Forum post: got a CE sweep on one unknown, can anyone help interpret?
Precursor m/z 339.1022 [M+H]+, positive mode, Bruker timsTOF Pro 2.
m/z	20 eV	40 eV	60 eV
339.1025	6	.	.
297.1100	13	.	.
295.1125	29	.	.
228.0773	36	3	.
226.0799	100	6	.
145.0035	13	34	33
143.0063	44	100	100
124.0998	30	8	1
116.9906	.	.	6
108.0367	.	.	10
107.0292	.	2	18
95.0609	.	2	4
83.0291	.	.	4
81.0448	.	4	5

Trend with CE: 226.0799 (C12H14ClFN+) dominant early, 143.0063 (C7H5ClF+) dominant late.
Question: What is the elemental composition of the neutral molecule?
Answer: C15H16ClFN4O2
Question: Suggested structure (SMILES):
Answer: O=C(O)c1cn(C2CCCN(Cc3ccc(Cl)c(F)c3)C2)nn1
Question: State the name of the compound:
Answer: 1-{1-[(4-chloro-3-fluorophenyl)methyl]piperidin-3-yl}-1H-1,2,3-triazole-4-carboxylic acid
